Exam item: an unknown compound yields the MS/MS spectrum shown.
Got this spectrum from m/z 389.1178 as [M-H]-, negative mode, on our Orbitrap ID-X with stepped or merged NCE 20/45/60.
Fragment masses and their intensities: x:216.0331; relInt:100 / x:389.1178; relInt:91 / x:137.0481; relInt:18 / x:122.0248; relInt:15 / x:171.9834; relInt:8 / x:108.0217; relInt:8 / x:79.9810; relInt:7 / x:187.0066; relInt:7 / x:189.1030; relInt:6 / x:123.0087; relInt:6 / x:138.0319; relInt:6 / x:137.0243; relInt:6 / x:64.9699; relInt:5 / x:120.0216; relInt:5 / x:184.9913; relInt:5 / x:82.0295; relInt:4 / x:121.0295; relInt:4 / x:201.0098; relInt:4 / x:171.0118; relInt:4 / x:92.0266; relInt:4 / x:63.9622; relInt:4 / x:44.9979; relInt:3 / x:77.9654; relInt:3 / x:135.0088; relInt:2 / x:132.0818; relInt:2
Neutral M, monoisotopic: 390.1249. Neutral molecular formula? C19H22N2O5S. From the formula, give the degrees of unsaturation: 10. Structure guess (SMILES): COc1ccc(OC)c(S(=O)(=O)NCC2CC(=O)N(c3ccccc3)C2)c1.
